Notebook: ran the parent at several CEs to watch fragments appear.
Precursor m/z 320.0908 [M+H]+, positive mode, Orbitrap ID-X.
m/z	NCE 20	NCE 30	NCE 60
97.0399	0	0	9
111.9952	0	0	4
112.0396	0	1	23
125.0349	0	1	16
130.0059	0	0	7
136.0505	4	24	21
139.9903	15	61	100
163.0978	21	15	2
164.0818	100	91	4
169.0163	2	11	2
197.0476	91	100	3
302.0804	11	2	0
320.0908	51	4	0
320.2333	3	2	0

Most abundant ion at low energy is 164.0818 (C8H10N3O+); at high energy it is 139.9903 (C6H3ClNO+).
FRAGMENTS	302.0804 C14H13ClN5O+; 197.0476 C9H10ClN2O+; 169.0163 C7H6ClN2O+; 164.0818 C8H10N3O+; 163.0978 C8H11N4+; 139.9903 C6H3ClNO+; 136.0505 C6H6N3O+; 125.0349 C5H5N2O2+
FORMULA	C14H14ClN5O2
SMILES	O=C(NCCCNC(=O)c1cccnc1Cl)c1cnccn1
